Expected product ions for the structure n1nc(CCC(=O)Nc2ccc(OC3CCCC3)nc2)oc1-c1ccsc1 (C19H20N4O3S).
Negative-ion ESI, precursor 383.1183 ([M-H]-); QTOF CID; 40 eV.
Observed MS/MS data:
98.025 10
108.034 11
124.076 20
124.090 7
135.020 100
152.020 12
179.027 10
186.031 26
188.045 17
198.037 7
270.034 45
314.045 12
